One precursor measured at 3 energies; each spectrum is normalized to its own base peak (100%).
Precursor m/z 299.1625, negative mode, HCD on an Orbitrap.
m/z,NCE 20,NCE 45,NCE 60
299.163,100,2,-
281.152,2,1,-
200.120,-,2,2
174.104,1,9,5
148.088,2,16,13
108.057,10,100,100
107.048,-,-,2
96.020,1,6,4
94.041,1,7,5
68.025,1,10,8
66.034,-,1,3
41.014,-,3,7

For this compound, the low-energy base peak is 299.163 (C15H19N6O-) and the high-energy base peak is 108.057 (C5H6N3-).
Fragmented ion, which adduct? [M-H]-
Best-fit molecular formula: C15H20N6O
Structure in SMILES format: Cc1cc(NCC2CCC(c3ncn[nH]3)O2)nc(C2CC2)n1
